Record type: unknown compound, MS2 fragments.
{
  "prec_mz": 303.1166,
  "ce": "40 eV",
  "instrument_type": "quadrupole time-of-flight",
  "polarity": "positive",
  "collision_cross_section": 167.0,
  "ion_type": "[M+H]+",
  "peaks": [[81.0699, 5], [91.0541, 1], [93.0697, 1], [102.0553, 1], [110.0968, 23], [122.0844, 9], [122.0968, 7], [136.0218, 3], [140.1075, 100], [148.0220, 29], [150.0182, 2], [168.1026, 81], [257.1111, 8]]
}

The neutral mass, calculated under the [M+H]+ assumption, is 303.1166 - 1.0073 = 302.1093 Da.
49 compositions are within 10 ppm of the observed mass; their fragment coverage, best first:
C16H18N2O2S +1.4 ppm, 99%
C13H19FN2O3S -2.4 ppm, 96%
C9H15FN8OS +6.5 ppm, 96%
Note: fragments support C16H18N2O2S best. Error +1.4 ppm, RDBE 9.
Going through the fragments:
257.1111 C15H17N2S+, loss of formic acid (or H2O + CO) (CH2O2)
168.1026 C9H14NO2+, loss of C7H5NS
148.0220 C8H6NS+, loss of C8H13NO2
140.1075 C8H14NO+, loss of C8H5NOS
110.0968 C7H12N+, loss of C9H7NO2S
Bond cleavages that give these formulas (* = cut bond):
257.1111 *C1C2CCCC2CN1Cc1nc2ccccc2s1
168.1026 *CN1CC2CCCC2C1C(=O)O
148.0220 *Cc1nc2ccccc2s1
140.1075 *C(=O)C1C2CCCC2CN1*
We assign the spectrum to rac-(1R,3aR,6aS)-2-[(1,3-benzothiazol-2-yl)methyl]-octahydrocyclopenta[c]pyrrole-1-carboxylic acid, formula C16H18N2O2S, SMILES O=C(O)C1C2CCCC2CN1Cc1nc2ccccc2s1.
